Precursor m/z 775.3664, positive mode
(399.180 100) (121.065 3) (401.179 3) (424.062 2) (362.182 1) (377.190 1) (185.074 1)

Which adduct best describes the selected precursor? [2M+Na]+. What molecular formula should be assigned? C22H24N4O2. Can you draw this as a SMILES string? O=C(CCCc1ccccc1)N1CCN(C(=O)c2ccc3[nH]cnc3c2)CC1. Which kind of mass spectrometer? Bruker timsTOF Pro 2. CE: stepped 20/40/60 eV.
